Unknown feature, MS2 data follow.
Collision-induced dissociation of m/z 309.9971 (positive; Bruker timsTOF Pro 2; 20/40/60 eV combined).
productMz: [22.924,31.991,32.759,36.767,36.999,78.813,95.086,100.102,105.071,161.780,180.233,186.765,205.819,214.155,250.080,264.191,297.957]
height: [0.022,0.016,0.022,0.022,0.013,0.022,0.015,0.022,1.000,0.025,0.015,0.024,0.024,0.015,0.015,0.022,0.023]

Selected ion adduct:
[M+H]+
Molecular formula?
C10H12ClNO4S2
Structural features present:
carboxylic acid; sulfonamide; pyrrolidine; thiophene; aryl chloride
Proposed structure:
CC1CCN(S(=O)(=O)c2ccc(Cl)s2)C1C(=O)O
Which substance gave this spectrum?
1-[(5-chlorothiophen-2-yl)sulfonyl]-3-methylpyrrolidine-2-carboxylic acid
